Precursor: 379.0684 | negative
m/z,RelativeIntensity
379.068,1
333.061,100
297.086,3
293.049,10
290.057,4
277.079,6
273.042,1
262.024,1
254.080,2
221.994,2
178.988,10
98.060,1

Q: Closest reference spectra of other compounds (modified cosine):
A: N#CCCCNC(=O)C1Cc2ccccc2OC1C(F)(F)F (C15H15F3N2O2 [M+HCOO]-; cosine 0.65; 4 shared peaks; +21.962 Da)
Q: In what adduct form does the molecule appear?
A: [M+HCOO]-
Q: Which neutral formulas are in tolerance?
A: C14H14ClF3N2O2 (+1.8 ppm), C11H16Cl2N6O2 (-2.9 ppm), C13H19Cl2F3O2 (-3.7 ppm), C13H14N6OS2 (+9.4 ppm), C10H19FO9S (-9.5 ppm); 98 CHNOPSFCl formulas within 10 ppm
Q: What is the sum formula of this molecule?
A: C14H14ClF3N2O2
Q: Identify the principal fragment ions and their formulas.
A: 333.061 C14H13ClF3N2O2-, 293.049 C14H11ClFN2O2-, 290.057 C13H12ClF3NO-, 277.079 C14H11F2N2O2-, 178.988 C7H3ClF3-
Q: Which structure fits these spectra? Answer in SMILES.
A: CC1CN(C(=O)c2cc(Cl)cc(C(F)(F)F)c2)CC1C(N)=O
Q: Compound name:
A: (3S,4S)-1-[3-chloro-5-(trifluoromethyl)benzoyl]-4-methylpyrrolidine-3-carboxamide
Q: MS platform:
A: Bruker timsTOF Pro 2
Q: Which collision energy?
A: 20/40/60 eV combined
Q: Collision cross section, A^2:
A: 180.9
